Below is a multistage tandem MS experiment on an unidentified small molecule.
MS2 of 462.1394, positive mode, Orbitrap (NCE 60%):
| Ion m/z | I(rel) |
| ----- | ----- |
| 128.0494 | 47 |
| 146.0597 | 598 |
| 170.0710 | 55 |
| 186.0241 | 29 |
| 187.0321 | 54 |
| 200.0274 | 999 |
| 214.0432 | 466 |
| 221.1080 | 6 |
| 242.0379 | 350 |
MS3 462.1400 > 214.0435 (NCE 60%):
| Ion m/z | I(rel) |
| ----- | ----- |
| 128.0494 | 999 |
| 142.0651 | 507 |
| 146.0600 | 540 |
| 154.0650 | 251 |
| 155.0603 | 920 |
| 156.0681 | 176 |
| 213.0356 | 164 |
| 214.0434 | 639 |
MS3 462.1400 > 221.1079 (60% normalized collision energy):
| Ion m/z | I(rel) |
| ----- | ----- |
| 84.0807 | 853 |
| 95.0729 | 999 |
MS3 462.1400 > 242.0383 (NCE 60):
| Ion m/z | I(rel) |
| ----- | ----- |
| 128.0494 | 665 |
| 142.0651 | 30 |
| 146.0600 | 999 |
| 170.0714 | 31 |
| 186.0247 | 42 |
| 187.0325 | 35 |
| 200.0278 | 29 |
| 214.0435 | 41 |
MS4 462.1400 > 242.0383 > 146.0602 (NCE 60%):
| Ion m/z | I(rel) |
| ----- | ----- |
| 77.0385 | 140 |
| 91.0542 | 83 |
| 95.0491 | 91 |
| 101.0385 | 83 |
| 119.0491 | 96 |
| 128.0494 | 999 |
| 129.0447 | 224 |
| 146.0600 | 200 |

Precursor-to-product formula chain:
C24H21FN5O2S+ -(C13H13FN2O2)-> C11H8N3S+
C24H21FN5O2S+ -(C12H13FN2O)-> C12H8N3OS+ -(C3N2S)-> C9H8NO+
adduct	[M+H]+
formula	C24H20FN5O2S
smiles	O=C(CSc1nnc2ccc3ccccc3n12)N1CCC(c2noc3ccc(F)cc23)CC1
